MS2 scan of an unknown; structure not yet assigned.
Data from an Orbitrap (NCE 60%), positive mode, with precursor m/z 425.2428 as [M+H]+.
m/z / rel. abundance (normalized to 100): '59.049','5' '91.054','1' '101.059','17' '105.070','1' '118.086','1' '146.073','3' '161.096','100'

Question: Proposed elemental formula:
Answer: C25H32N2O4
Question: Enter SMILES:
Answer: c1cc(C(C)(C)C)ccc1C(=O)NC(Cc1ccccc1)C(=O)NCCCC(=O)OC
